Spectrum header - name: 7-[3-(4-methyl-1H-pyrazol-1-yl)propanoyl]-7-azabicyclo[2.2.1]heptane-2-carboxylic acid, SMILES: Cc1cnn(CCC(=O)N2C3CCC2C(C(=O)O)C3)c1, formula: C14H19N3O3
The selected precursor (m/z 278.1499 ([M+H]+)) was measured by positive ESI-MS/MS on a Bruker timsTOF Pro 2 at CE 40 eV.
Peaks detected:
  (79.0548,10)
  (80.0505,13)
  (81.0710,7)
  (83.0610,100)
  (107.0504,8)
  (124.0767,78)
  (136.0775,7)
  (137.0723,32)
  (142.0874,47)
  (150.0925,7)
  (178.0873,32)
  (196.0979,17)
